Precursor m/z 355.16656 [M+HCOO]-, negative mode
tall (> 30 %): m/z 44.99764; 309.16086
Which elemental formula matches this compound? C19H22N2O2
Annotate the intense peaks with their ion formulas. 309.16086 C19H21N2O2-
DBE: 10
Structure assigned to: 3-methyl-N-{1-methyl-2-[(3-methylbenzoyl)amino]ethyl}benzamide
Proposed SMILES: Cc1cccc(C(=O)NCC(C)NC(=O)c2cccc(C)c2)c1
Instrument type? Orbitrap ID-X
Which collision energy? NCE 15
